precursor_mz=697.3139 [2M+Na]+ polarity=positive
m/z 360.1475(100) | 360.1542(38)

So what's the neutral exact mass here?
337.1613
Which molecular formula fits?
C14H22F3N3O3
Ion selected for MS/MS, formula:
C28H44F6N6NaO6+
Instrument:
Bruker timsTOF Pro 2
Collision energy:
40 eV
CCS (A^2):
241.1
